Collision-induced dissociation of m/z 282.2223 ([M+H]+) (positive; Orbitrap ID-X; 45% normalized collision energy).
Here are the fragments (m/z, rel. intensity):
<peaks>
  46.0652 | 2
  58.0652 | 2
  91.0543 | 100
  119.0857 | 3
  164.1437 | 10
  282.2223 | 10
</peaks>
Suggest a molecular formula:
C20H27N
Canonical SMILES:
CCN(CCCc1ccccc1)CCCc1ccccc1
Exam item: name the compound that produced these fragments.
Alverine
